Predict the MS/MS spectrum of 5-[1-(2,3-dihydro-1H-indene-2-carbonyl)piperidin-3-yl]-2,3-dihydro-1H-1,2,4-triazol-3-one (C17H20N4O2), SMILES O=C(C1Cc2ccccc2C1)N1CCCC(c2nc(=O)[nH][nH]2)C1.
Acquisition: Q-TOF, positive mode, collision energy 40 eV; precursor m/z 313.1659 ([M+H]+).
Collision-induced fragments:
117.0704 100 C9H9+
169.1090 67 C7H13N4O+
140.0824 49 C6H10N3O+
115.0547 14 C9H7+
91.0546 4 C7H7+
98.0356 2 C3H4N3O+
167.0938 2 C7H11N4O+
CCS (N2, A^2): 166.0
